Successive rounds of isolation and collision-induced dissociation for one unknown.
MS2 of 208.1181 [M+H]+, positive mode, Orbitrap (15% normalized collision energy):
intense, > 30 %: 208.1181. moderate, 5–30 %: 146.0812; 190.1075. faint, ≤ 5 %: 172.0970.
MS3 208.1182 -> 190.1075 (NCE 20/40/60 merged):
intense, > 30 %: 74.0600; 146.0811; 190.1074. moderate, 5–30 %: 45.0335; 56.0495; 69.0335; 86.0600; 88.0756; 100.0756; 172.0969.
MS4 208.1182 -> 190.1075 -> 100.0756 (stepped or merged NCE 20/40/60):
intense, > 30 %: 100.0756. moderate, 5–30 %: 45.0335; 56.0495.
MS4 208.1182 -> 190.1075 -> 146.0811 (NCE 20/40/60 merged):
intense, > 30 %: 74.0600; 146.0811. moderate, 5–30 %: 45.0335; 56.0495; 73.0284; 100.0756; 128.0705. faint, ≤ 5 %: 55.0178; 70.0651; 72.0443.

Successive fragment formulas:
C8H18NO5+ -(H2O)-> C8H16NO4+ -(C3H6O3)-> C5H10NO+
C8H18NO5+ -(H2O)-> C8H16NO4+ -(C2H4O)-> C6H12NO3+
1. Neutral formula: C8H17NO5
2. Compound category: Piperidines
3. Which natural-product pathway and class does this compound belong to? Alkaloids > Ornithine alkaloids > Pyrrolidine alkaloids
4. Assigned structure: OCCN1CC(O)C(O)C(O)C1CO
5. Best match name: Miglitol
6. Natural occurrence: Hintonia latiflora
